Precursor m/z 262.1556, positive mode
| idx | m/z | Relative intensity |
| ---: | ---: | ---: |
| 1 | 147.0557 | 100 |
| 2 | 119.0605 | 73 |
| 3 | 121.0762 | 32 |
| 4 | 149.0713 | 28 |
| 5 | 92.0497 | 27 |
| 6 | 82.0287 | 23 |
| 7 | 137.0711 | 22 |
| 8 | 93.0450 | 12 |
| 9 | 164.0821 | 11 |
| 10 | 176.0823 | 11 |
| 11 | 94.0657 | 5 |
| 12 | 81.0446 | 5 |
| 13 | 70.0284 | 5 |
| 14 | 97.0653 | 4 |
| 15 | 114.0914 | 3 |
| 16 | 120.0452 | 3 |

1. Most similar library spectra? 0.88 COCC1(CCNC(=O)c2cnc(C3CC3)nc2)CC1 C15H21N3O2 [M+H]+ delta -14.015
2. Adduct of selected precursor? [M+H]+
3. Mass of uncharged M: 261.1477
4. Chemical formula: C14H19N3O2
5. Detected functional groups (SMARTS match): amide, pyrimidine
6. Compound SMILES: O=C(NCC1CCCOC1)c1cnc(C2CC2)nc1
7. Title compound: 2-cyclopropyl-N-[(oxan-3-yl)methyl]pyrimidine-5-carboxamide
8. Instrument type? Bruker timsTOF Pro 2
9. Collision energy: 40 eV
10. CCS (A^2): 167.4
